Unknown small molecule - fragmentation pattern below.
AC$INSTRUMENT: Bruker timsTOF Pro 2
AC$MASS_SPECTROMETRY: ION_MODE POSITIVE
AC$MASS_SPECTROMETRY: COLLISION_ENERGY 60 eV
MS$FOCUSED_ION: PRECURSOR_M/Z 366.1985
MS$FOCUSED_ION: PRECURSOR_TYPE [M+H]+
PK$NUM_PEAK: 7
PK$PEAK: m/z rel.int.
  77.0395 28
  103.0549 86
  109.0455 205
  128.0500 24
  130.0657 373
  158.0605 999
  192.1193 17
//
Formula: C22H24FN3O. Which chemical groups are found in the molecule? amide, tertiary amine, benzene ring, indole, piperidine, aryl fluoride. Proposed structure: Cc1[nH]c2ccccc2c1C(=O)NC1CCN(Cc2ccccc2F)CC1.
